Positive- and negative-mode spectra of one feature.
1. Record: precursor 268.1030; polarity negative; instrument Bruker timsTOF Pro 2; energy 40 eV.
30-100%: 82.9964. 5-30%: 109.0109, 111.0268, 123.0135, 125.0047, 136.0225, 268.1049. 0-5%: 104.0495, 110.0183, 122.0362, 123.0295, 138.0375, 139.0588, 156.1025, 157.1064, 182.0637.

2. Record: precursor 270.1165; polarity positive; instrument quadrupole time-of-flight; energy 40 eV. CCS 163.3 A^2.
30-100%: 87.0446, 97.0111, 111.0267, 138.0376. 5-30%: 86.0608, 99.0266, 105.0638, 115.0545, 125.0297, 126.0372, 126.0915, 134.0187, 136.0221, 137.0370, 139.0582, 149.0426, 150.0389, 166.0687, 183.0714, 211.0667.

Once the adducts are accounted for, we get 269.1103 from 268.1030 as [M-H]-, 269.1092 from 270.1165 as [M+H]+.
1. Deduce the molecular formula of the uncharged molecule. C13H19NO3S
2. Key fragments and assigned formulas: from the [M-H]- precursor, 136.0225 C7H6NS-, 123.0295 C7H7S-, 111.0268 C6H7S-, 109.0109 C6H5S-, 82.9964 C4H3S-
3. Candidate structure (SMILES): CC1CN(CCCC(=O)O)CC(c2ccsc2)O1
